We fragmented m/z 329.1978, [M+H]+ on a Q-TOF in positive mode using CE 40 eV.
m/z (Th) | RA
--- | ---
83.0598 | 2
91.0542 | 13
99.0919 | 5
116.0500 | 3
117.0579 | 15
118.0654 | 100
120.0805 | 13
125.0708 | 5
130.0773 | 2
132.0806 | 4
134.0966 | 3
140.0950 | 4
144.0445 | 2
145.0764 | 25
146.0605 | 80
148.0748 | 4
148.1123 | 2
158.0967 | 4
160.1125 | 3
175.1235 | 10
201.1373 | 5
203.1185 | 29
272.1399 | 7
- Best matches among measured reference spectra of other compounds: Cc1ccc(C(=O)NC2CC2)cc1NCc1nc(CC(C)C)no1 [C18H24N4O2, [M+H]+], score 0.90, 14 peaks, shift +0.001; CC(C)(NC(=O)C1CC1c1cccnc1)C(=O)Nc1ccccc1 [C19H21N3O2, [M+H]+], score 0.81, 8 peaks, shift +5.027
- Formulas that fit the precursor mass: C18H24N4O2 (+1.8 ppm), C12H26F2N4O4 (-5.1 ppm), C10H29ClN8S (-5.8 ppm), C11H21FN10O (+6.5 ppm), C15H25F5N2 (-10.0 ppm); 29 CHNOPSFCl formulas within 10 ppm
- Deduce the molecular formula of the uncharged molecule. C18H24N4O2
- Notes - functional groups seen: amide; aniline nitrogen; benzene ring
- Identify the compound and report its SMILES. C1CC1NC(=O)c1ccc(C)c(NCc2nc(CCCC)no2)c1
